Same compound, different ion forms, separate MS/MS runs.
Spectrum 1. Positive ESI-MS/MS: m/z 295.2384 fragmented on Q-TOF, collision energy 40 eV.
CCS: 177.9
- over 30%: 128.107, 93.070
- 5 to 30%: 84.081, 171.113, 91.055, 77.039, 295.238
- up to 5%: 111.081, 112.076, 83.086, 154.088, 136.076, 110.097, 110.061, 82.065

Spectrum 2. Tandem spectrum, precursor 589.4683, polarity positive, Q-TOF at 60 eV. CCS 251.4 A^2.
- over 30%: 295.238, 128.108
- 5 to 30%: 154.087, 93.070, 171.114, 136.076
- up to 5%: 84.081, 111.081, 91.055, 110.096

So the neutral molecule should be 294.2311 from 295.2384 as [M+H]+, 294.2305 from 589.4683 as [2M+H]+.
- Predicted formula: C17H30N2O2
- MS2 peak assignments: from the [2M+H]+ precursor, 295.238 C17H31N2O2+, 171.114 C8H15N2O2+, 154.087 C8H12NO2+, 128.108 C7H14NO+, 93.070 C7H9+
- Structure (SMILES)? CC(CC1CCCCC1)NC(=O)N1C2CCC1CC(O)C2
